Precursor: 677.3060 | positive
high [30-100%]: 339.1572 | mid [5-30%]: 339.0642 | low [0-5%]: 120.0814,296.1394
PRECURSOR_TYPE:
[2M+H]+
Candidate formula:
C17H18N6O2
Assign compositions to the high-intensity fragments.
339.1572 C17H19N6O2+
Detected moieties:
amide; benzene ring; pyridine
Any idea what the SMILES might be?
Cc1nnnn1C(Cc1ccccc1)C(=O)NCc1cccc(=O)[nH]1
Instrument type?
Bruker timsTOF Pro 2
CE:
20 eV
CCS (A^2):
247.0
